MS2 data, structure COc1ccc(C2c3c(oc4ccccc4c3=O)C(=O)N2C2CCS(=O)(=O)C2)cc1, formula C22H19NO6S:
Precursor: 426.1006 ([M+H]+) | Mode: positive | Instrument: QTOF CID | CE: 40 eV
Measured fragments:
172.040 3
200.034 100
226.050 4
226.086 2
254.082 7
318.043 54
320.043 5
